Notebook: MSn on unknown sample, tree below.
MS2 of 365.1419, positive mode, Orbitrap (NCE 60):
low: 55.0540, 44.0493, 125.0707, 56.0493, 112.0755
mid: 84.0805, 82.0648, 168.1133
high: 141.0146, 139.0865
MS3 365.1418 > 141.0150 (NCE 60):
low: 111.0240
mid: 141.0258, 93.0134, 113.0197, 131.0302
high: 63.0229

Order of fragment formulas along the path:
C17H19F2N4O3+ -(C10H16N4O2)-> C7H3F2O+
Ion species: [M+H]+. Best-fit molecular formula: C17H18F2N4O3. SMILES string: Cc1noc(C2CCCN(C(=O)CNC(=O)c3ccc(F)c(F)c3)C2)n1.
